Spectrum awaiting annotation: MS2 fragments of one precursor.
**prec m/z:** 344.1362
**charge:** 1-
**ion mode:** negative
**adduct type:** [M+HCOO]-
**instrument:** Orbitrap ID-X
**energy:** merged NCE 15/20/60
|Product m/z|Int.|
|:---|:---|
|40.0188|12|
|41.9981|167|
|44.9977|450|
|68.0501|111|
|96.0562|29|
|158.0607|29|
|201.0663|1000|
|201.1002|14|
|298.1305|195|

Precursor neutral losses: CH2O2 (formic acid from the adduct) to 298.1305. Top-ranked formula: C15H17N5O2. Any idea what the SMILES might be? CCn1nncc1C(=O)N1Cc2ccccc2CC1C(N)=O.
